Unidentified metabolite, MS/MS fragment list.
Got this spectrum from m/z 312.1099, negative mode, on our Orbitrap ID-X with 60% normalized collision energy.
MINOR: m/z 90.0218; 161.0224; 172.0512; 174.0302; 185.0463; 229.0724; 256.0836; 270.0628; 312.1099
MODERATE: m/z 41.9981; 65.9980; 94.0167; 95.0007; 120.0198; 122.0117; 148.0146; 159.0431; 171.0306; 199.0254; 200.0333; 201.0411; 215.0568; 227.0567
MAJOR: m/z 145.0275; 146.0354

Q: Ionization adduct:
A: [M-H]-
Q: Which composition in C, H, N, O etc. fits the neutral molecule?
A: C15H15N5O3
Q: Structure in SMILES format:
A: O=C(c1cc2c(=O)nc[nH]c2cn1)N1CCN(C2CC2)C(=O)C1
